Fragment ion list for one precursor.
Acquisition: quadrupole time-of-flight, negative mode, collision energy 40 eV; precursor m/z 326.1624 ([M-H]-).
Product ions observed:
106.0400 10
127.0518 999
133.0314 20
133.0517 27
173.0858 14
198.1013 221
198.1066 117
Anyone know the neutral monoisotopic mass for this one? 327.1695. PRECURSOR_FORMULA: C17H20N5O2-. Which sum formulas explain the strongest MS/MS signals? 127.0518 C5H7N2O2-. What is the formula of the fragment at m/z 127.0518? C5H7N2O2-. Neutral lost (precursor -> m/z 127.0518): C12H13N3. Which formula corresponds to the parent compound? C17H21N5O2. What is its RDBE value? 10. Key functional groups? amide; urea; benzene ring; pyrazole. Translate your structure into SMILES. CCNC(=O)CNC(=O)Nc1c2c(nn1-c1ccccc1)CCC2.
